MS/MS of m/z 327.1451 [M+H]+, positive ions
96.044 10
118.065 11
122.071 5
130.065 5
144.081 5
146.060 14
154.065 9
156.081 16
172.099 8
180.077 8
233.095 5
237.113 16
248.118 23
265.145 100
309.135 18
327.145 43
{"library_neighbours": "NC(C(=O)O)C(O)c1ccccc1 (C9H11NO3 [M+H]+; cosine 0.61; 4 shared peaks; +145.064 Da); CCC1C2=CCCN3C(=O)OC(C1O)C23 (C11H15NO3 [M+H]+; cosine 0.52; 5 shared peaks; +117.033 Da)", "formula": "C17H18N4O3", "smiles": "Cc1cc(C(=O)O)nc(N2CCCC(C(=O)c3ccccn3)C2)n1", "instrument": "Orbitrap ID-X, MSn scans merged into one pseudo-MS2", "collision_energy": "stepped or merged NCE 20/30/40/60"}
